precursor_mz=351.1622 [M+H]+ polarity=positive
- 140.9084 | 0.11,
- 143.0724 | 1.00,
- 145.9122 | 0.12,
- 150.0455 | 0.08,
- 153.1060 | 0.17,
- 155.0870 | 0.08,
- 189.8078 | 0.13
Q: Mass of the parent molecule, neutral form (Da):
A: 350.1543
Q: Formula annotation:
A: C20H19FN4O
Q: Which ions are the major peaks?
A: 153.1060 C10H14F+
Q: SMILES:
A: Cc1ccccc1C1(F)CCN(C(=O)c2cc(-n3cccn3)ccn2)C1
Q: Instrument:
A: Bruker timsTOF Pro 2
Q: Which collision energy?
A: 60 eV
Q: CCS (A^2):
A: 269.7
